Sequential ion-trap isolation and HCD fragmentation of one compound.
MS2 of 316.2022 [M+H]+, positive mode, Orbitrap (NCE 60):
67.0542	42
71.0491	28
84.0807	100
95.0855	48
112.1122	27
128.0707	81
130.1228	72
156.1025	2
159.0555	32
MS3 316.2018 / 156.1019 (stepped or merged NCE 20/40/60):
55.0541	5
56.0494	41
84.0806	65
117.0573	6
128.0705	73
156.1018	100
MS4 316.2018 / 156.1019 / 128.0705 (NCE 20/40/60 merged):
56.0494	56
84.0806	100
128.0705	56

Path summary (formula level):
C18H26N3O2+, minus C10H12N2 gives C8H14NO2+, minus C2H4 gives C6H10NO2+
Formula	C18H25N3O2
Smiles	CCn1cc(NC(=O)N2CCCCC2CCO)c2ccccc21
